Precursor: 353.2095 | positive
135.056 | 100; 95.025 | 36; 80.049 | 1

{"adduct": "[M+H]+", "candidate_formulas": "C19H24N6O (+3.0 ppm), C13H26F2N6O3 (-3.5 ppm), C18H34ClFOS (+5.5 ppm), C18H31F3OS (-7.2 ppm); 36 CHNOPSFCl formulas within 10 ppm", "formula": "C19H24N6O", "smiles": "C1(c2n[nH]c(C3CN(C(=O)c4cnn(C5CC5)c4)CC3C3CC3)n2)CC1", "instrument": "Bruker timsTOF Pro 2", "collision_energy": "60 eV", "ccs": "190.1"}
